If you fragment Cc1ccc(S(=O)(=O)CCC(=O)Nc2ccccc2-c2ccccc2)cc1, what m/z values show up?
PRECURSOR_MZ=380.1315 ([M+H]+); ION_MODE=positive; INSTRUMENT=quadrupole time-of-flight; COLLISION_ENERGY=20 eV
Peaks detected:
139.022;100% <C7H7OS+>
170.097;15% <C12H12N+>
206.097;3% <C15H12N+>
211.043;30% <C10H11O3S+>
224.107;12% <C15H14NO+>
380.132;9% <C22H22NO3S+>
